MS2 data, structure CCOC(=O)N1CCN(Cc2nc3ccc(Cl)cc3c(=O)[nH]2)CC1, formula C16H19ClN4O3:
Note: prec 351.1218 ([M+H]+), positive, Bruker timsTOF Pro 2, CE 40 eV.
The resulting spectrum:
70.065   4 C4H8N+, 88.039   2 C3H6NO2+, 97.076   23 C5H9N2+, 99.092   12 C5H11N2+, 114.055   2 C5H8NO2+, 125.071   3 C6H9N2O+, 142.074   8 C6H10N2O2+, 143.082   39 C6H11N2O2+, 171.113   100 C8H15N2O2+
Collision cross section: 186.6
